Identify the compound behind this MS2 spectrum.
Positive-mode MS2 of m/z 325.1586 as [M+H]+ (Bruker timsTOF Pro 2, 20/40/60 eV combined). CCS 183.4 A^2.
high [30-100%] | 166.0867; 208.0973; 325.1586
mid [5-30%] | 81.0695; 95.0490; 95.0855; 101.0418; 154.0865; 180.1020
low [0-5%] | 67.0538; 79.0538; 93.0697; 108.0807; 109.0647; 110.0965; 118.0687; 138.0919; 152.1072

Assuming [M+H]+, subtracting the adduct gives 325.1586 - 1.0073 = 324.1513 Da for the neutral.
Taking C16H24N2O3S from the 39 candidates at 10 ppm (+1.7 ppm error, RDBE 6).
Sub-formulas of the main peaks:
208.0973 C11H14NO3+, loss of C5H11NS
180.1020 C10H14NO2+, loss of C6H11NOS
166.0867 C9H12NO2+, loss of C7H13NOS
154.0865 C8H12NO2+, loss of C8H13NOS
101.0418 C5H9S+, loss of C11H16N2O3
95.0490 C6H7O+, loss of C10H18N2O2S
81.0695 C6H9+, loss of C10H16N2O3S
Name: 3-(1,3-dioxo-octahydro-1H-isoindol-2-yl)-N-(thian-4-yl)propanamide; Formula: C16H24N2O3S; SMILES: C(=O)(CCN1C(=O)C2CCCCC2C1=O)NC1CCSCC1
